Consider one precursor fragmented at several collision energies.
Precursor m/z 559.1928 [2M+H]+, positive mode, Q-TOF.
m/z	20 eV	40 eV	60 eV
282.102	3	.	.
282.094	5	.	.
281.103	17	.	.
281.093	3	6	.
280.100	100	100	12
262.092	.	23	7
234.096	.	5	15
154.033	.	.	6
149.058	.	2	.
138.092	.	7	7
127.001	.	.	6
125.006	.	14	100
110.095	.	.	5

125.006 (C6H5OS+) becomes the base peak at high energy, while 280.100 (C14H18NO3S+) holds that role at low energy.
Annotated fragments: 280.100 C14H18NO3S+; 125.006 C6H5OS+. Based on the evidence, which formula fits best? C14H17NO3S. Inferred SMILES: Cc1cscc1C(=O)N1CC2CCC1C(C(=O)O)C2.
